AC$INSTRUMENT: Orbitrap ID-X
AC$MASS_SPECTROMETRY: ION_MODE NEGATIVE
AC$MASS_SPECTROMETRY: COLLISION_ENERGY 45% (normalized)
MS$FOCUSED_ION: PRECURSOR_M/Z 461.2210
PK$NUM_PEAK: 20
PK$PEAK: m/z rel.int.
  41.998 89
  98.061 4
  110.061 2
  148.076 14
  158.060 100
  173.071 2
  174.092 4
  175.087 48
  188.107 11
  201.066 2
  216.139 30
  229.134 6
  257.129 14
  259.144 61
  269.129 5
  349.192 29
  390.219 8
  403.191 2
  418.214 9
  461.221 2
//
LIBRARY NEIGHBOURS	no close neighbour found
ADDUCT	[M-H]-
CANDIDATE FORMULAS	C20H38ClF3N2O2S (-2.6 ppm), C18H32ClFN8O3 (+2.8 ppm), C26H30N4O4 (+3.4 ppm), C17H40FN4O3PS2 (+4.2 ppm), C14H30F4N10OS (+4.7 ppm); 84 CHNOPSFCl formulas within 5 ppm
FORMULA	C26H30N4O4
FRAGMENTS	259.144 C15H19N2O2-, 216.139 C14H18NO-, 175.087 C10H11N2O-, 158.060 C10H8NO-, 41.998 CNO-
GROUPS	amide; imide; urea; benzene ring; piperidine
SMILES	O=C1NC(=O)C(C)(c2cccc(CNC(=O)C3CCCN(C(=O)c4cc(C)cc(C)c4)C3)c2)N1
